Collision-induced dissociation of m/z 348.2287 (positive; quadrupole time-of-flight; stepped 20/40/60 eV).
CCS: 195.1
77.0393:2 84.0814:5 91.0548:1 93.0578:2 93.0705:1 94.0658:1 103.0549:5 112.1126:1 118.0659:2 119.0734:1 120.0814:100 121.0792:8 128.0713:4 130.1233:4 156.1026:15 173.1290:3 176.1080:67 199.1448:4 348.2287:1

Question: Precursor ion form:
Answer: [M+H]+
Question: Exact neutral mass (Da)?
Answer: 347.2209
Question: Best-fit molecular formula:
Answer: C19H29N3O3
Question: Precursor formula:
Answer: C19H30N3O3+
Question: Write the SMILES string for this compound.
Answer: CCOC1CCN(C(=O)NC(C)c2ccc(NC(=O)CC)cc2)CC1
